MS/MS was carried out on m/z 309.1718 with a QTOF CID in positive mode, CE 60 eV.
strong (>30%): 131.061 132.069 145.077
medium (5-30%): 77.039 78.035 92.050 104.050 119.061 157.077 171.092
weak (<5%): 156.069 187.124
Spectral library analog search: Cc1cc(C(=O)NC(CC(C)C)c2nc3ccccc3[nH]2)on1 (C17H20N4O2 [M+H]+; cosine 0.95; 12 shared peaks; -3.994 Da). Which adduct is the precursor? [M+H]+. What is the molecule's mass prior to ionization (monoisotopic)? 308.1637. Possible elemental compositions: C18H20N4O (+2.6 ppm), C14H28O5S (-4.0 ppm), C14H26ClFN2O2 (-7.0 ppm), C16H30Cl2O (-9.2 ppm); 24 CHNOPSFCl formulas within 10 ppm. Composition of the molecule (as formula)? C18H20N4O. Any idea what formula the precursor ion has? C18H21N4O+. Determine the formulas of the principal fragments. 171.092 C11H11N2+; 157.077 C10H9N2+; 145.077 C9H9N2+; 132.069 C8H8N2+; 131.061 C8H7N2+; 119.061 C7H7N2+; 92.050 C6H6N+; 78.035 C5H4N+. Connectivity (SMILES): CC(C)CC(NC(=O)c1ccccn1)c1nc2ccccc2[nH]1.
